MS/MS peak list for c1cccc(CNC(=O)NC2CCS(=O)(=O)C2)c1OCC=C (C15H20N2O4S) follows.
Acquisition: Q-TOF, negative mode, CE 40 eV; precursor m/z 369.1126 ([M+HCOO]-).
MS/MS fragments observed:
'63.964': 26.8; '78.986': 100.0; '99.055': 3.6; '106.042': 8.8; '117.001': 7.3; '122.060': 4.1; '148.053': 2.1; '162.092': 78.8
